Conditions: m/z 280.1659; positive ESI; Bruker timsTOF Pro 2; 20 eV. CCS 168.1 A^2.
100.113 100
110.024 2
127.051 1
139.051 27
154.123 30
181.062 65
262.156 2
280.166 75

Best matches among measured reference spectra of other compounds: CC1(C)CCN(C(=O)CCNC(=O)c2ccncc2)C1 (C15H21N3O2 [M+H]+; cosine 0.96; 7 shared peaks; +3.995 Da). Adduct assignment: [M+H]+. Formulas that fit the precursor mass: C14H21N3O3 (+1.2 ppm), C12H23F2N3S (+2.0 ppm), C9H22ClN7O (+4.3 ppm); 11 CHNOPSFCl formulas within 10 ppm. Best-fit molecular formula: C14H21N3O3. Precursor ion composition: C14H22N3O3+. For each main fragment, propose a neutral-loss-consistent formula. 181.062 C8H9N2O3+; 154.123 C9H16NO+; 139.051 C6H7N2O2+; 100.113 C6H14N+. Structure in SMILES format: Cc1cc(C(=O)NCCC(=O)N2CCCCCC2)on1.
